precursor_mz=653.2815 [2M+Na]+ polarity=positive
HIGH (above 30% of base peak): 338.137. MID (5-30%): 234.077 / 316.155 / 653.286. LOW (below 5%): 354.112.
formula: C18H21NO4
fragments: 338.137 C18H21NNaO4+, 234.077 C12H12NO4+
smiles: CN(C(=O)COc1ccc2ccc(=O)oc2c1)C1CCCCC1
name: N-cyclohexyl-N-methyl-2-[(2-oxo-2H-chromen-7-yl)oxy]acetamide
instrument: Bruker timsTOF Pro 2
collision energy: stepped 20/40/60 eV
ccs: 245.8
